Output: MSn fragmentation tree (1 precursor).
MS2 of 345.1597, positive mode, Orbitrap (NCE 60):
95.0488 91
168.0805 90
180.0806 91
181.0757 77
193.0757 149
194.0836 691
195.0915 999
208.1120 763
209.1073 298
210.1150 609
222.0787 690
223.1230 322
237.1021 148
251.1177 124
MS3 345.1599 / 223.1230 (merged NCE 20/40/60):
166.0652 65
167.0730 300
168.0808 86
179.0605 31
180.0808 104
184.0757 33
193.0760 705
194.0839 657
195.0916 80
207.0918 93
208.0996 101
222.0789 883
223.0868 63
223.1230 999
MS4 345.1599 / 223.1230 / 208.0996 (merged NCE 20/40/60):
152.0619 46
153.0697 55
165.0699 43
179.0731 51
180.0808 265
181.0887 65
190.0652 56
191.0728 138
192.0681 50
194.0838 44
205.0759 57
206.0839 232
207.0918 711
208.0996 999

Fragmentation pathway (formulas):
C22H21N2O2+, minus C7H6O2 gives C15H15N2+, minus CH3 gives C14H12N2+
Ion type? [M+H]+
Give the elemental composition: C22H20N2O2
Propose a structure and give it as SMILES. CCn1c2ccccc2c2cc(NC(=O)COc3ccccc3)ccc21
